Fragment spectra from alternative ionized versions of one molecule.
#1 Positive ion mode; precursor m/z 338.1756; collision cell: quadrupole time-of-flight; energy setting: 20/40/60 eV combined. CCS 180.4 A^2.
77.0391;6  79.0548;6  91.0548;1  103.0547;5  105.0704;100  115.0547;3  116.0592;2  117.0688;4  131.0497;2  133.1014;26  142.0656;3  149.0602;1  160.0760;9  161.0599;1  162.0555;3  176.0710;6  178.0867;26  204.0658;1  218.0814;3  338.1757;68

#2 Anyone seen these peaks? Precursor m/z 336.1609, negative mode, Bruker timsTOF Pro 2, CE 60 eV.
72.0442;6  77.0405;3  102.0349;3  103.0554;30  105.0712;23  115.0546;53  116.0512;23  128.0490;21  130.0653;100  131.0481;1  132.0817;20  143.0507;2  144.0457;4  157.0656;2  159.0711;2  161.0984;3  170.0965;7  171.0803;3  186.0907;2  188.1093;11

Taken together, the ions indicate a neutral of 337.1683 from 338.1756 as [M+H]+, 337.1682 from 336.1609 as [M-H]-.
FORMULA: C21H23NO3
FRAGMENTS: from the [M-H]- precursor, 130.0653 C9H8N-; 116.0512 C8H6N-; 115.0546 C9H7-; 105.0712 C8H9-; 103.0554 C8H7-
NAME: 2-[2-methyl-3-(4-methylphenyl)propanoyl]-1,2,3,4-tetrahydroisoquinoline-7-carboxylic acid
SMILES: Cc1ccc(CC(C)C(=O)N2CCc3ccc(C(=O)O)cc3C2)cc1
